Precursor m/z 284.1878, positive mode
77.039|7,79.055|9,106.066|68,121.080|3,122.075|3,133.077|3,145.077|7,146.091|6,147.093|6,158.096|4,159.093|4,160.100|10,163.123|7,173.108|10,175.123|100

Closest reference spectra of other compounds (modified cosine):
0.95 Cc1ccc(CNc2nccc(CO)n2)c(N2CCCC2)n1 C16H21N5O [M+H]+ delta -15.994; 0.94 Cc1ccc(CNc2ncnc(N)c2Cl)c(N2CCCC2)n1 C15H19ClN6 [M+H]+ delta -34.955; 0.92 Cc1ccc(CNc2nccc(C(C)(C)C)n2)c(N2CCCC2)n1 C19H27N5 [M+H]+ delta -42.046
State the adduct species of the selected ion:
[M+H]+
Neutral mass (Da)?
283.1797
Which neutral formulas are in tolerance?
C16H21N5 (+2.9 ppm), C15H26ClN3 (-3.5 ppm), C12H26FNO5 (+3.6 ppm); 11 CHNOPSFCl formulas within 10 ppm
Predicted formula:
C16H21N5
Identify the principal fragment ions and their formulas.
175.123 C11H15N2+, 173.108 C11H13N2+, 160.100 C10H12N2+, 106.066 C7H8N+, 77.039 C6H5+
Suggested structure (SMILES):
Cc1ccnc(NCc2ccc(C)nc2N2CCCC2)n1
Instrument:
Bruker timsTOF Pro 2
CE:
40 eV
Collision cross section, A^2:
171.3
